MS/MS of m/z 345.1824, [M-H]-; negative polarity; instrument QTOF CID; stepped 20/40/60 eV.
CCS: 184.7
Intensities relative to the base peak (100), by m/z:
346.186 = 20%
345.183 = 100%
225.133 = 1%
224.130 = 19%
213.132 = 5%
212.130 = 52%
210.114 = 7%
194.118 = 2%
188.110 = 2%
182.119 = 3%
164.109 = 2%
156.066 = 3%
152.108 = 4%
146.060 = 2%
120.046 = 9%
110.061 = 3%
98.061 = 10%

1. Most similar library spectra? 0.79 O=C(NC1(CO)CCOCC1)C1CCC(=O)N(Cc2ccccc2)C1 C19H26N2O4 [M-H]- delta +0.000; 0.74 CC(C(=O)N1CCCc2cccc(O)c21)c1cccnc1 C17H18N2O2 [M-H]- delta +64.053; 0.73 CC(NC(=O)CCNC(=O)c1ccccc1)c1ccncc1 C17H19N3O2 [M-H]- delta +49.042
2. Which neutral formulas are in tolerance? C11H28ClFN6O3 (+0.4 ppm), C19H26N2O4 (+1.2 ppm), C14H27ClN6O2 (+3.7 ppm), C12H23FN8O3 (+5.7 ppm), C22H28ClF (+9.6 ppm); 39 CHNOPSFCl formulas within 10 ppm
3. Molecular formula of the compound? C19H26N2O4
4. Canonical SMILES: O=C(NC1(CO)CCOCC1)C1CCCN(C(=O)c2ccccc2)C1
